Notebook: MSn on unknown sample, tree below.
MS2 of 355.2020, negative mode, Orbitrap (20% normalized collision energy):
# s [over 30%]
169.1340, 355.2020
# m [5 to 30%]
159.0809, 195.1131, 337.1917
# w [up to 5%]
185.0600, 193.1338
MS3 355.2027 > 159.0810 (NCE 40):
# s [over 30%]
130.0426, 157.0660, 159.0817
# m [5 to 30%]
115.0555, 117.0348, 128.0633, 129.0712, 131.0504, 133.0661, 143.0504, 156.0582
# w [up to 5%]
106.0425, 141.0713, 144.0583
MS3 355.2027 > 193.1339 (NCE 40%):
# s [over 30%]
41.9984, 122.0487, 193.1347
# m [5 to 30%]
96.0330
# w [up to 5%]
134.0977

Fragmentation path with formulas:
C21H27N2O3- -(C10H16N2O2)-> C11H11O-
C21H27N2O3- -(C10H10O2)-> C11H17N2O-
Question: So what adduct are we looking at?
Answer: [M-H]-
Question: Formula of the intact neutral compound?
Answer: C21H28N2O3
Question: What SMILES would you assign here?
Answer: CC1(C)CCC(NC(=O)C2CC23CCOc2ccccc23)(C(N)=O)CC1
